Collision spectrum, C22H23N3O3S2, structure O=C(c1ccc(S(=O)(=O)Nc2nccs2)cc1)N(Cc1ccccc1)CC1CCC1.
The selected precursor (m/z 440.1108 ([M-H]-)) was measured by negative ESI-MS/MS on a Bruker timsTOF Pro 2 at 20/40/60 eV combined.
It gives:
mz 76.032 intens 4 = C6H4-
mz 97.994 intens 3 = C3H2N2S-
mz 120.022 intens 3
mz 175.064 intens 3
mz 187.101 intens 19 = C12H13NO-
mz 278.156 intens 49 = C19H20NO-
mz 294.151 intens 35
mz 342.118 intens 34 = C19H20NO3S-
mz 376.150 intens 4
mz 440.112 intens 100 = C22H22N3O3S2-
Ion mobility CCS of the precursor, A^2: 204.6
